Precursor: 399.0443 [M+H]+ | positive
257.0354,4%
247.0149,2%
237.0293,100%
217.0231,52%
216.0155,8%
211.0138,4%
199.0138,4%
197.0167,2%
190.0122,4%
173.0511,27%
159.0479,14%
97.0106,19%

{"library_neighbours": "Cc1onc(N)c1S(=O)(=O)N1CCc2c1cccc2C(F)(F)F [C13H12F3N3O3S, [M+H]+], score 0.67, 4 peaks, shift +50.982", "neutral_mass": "398.0371", "candidate_formulas": "C17H13F3N2O2S2 (-0.1 ppm), C12H19N2O7PS2 (-0.3 ppm), C15H15F4O4PS (+1.4 ppm); 130 CHNOPSFCl formulas within 5 ppm", "formula": "C17H13F3N2O2S2", "precursor_ion": "C17H14F3N2O2S2+", "rdbe": "11", "smiles": "O=C(Cc1cccs1)OC1CN(c2nc3c(C(F)(F)F)cccc3s2)C1", "instrument": "Orbitrap ID-X", "collision_energy": "60% (normalized)"}
